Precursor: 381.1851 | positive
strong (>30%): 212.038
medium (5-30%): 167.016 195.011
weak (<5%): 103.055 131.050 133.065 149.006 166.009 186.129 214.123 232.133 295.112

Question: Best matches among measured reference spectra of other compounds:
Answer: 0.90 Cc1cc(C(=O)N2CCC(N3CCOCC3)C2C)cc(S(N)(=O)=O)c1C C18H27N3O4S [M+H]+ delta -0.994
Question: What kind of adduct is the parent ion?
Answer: [M+H]+
Question: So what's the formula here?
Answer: C19H28N2O4S
Question: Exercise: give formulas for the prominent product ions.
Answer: 214.123 C14H16NO+; 212.038 C9H10NO3S+; 195.011 C9H7O3S+; 167.016 C8H7O2S+; 166.009 C8H6O2S+; 149.006 C8H5OS+; 131.050 C9H7O+
Question: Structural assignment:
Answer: Cc1cc(C(=O)N2CCC(OC3CCCC3)CC2)cc(S(N)(=O)=O)c1C
Question: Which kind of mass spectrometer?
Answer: Bruker timsTOF Pro 2
Question: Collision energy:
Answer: 40 eV
Question: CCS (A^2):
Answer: 200.5
